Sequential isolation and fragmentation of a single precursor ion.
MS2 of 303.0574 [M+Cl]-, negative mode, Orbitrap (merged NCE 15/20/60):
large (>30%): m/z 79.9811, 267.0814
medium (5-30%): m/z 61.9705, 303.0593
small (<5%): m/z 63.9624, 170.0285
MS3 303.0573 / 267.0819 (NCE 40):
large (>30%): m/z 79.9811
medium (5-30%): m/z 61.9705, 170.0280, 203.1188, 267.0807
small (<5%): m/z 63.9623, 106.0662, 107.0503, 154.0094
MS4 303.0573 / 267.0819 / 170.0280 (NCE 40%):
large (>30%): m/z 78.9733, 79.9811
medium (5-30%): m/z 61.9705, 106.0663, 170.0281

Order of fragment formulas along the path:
C12H16ClN2O3S-, minus ClH gives C12H15N2O3S-, minus C5H7NO gives C7H8NO2S-
FORMULA: C12H16N2O3S
SMILES: Cc1ccc(S(N)(=O)=O)c(C(=O)NCC2CC2)c1
